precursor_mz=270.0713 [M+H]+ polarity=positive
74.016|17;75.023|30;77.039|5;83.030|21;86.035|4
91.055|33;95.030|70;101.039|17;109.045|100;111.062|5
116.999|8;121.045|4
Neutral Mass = 269.0634
Formula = C11H12FN3O2S
Precursor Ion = C11H13FN3O2S+
Smiles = CS(=O)c1nncn1CCOc1cccc(F)c1
Name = 4-[2-(3-fluorophenoxy)ethyl]-3-methanesulfinyl-4H-1,2,4-triazole
Instrument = Bruker timsTOF Pro 2
Collision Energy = 60 eV
Ccs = 159.0
